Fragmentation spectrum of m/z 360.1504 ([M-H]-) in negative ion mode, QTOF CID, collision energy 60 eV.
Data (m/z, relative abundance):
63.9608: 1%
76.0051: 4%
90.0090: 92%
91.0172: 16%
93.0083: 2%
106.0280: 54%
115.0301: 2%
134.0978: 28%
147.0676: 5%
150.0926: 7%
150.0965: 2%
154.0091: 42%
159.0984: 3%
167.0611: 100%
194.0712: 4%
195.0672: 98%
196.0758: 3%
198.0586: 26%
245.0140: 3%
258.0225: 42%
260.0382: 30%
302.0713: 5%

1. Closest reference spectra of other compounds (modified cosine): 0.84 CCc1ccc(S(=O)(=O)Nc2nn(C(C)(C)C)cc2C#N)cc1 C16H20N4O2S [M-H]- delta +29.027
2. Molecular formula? C17H23N5O2S
3. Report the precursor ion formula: C17H22N5O2S-
4. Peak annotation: 260.0382 C11H8N4O2S-, 258.0225 C11H6N4O2S-, 90.0090 C4N3-
5. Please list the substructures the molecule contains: tertiary amine; nitrile; sulfonamide; benzene ring; pyrazole
6. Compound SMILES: CN(C)Cc1ccc(S(=O)(=O)Nc2nn(C(C)(C)C)cc2C#N)cc1
